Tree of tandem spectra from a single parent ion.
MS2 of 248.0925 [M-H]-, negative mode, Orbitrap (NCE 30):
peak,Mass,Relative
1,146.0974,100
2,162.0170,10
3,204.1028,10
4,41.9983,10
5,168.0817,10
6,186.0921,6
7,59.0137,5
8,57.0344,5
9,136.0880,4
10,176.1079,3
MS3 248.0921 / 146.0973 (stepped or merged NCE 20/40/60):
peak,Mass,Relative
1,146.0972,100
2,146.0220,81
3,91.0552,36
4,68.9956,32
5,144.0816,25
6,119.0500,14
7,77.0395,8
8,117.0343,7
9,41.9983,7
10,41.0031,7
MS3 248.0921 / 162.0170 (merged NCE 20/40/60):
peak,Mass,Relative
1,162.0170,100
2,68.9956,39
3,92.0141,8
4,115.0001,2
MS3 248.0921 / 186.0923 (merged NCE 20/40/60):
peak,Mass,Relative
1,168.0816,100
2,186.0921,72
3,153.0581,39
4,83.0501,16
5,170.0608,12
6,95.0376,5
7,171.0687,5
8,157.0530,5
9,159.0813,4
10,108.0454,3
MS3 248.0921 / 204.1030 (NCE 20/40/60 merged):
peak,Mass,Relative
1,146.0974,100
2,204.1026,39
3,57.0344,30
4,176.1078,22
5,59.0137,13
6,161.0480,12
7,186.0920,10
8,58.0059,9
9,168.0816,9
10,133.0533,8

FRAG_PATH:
C13H14NO4-, minus C3H2O4 gives C10H12N-
C13H14NO4-, minus CH2O3 gives C12H12NO-
C13H14NO4-, minus CO2 gives C12H14NO2-
Proposed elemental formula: C13H15NO4
Structure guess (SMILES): CC1OCC(=O)N(Cc2ccccc2)C1C(=O)O
